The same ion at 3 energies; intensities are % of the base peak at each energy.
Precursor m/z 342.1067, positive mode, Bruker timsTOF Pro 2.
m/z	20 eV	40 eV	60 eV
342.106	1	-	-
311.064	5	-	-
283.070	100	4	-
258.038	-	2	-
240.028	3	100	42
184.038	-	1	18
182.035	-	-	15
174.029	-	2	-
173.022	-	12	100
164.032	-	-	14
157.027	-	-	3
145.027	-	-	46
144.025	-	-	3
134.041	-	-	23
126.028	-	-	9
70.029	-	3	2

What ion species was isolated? [M+H]+. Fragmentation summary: 283.070 C13H10F3N2O2+; 240.028 C11H5F3NO2+; 184.038 C9H5F3N+; 145.027 C7H4F3+. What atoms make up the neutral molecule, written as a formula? C15H14F3N3O3. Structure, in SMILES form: CNC(=O)C(C)NC(=O)c1cc(-c2ccccc2C(F)(F)F)on1.
